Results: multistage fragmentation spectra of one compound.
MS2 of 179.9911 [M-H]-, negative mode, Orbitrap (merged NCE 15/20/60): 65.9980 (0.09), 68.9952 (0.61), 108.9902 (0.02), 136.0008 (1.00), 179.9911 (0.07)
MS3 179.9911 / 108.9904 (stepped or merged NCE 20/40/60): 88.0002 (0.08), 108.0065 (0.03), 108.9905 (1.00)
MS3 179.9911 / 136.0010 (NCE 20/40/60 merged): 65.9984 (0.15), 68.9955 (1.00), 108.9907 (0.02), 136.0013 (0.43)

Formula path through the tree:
C5HF3NO3-, minus CO2 gives C4HF3NO-
Q: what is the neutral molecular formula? C5H2F3NO3. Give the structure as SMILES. O=C(O)c1coc(C(F)(F)F)n1.
